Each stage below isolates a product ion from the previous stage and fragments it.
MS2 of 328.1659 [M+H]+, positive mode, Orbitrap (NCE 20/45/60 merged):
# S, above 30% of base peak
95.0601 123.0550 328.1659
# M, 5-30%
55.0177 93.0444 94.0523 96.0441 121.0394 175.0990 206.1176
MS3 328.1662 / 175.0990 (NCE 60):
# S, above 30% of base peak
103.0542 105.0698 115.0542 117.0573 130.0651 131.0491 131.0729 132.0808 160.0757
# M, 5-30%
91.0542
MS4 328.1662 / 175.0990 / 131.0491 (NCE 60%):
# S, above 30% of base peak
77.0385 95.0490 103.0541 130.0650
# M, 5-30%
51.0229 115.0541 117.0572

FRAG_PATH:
C18H22N3O3+, minus C7H9N2O2 gives C11H13NO+, minus C2H6N gives C9H7O+
{"formula": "C18H21N3O3", "smiles": "c1cnnc(C)c1C(=O)N1CCc2cc(OC)c(OC)cc2CC1"}
